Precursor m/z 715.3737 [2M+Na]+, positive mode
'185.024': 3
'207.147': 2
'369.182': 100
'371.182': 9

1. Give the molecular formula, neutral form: C16H30N2O4S
2. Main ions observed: 369.182 C16H30N2NaO4S+; 185.024 C6H10NaO3S+
3. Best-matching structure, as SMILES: CCC1CN(C(=O)CS(=O)(=O)CC(C)C)CC1N1CCOCC1
4. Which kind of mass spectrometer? Bruker timsTOF Pro 2
5. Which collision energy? stepped 20/40/60 eV
6. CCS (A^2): 274.3
